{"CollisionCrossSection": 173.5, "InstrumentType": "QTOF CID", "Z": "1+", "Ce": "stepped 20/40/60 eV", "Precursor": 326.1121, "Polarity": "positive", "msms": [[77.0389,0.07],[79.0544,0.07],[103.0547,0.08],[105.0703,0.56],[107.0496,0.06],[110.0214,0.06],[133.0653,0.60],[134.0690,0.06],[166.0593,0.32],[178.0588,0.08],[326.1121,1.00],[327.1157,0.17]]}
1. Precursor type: [M+H]+
2. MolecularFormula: C15H14F3N3O2
3. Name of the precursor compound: N-[1-(2,2,2-trifluoroethyl)-1H-pyrazol-4-yl]-3,4-dihydro-2H-1-benzopyran-3-carboxamide
4. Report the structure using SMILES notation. FC(F)(F)Cn1cc(NC(=O)C2COc3ccccc3C2)cn1
